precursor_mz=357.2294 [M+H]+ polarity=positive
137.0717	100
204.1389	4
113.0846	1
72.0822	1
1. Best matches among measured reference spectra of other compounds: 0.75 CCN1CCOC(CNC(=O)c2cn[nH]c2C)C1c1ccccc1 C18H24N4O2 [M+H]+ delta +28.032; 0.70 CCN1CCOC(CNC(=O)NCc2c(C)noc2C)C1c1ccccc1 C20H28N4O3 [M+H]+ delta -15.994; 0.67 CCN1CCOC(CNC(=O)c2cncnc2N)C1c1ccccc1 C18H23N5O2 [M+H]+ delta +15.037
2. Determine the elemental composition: C20H28N4O2
3. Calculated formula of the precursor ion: C20H29N4O2+
4. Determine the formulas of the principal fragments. 204.1389 C13H18NO+, 137.0717 C7H9N2O+
5. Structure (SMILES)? CCN1CCOC(CNC(=O)c2c(C)nn(C)c2C)C1c1ccccc1
6. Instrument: Bruker timsTOF Pro 2
7. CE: 40 eV
8. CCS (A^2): 190.8
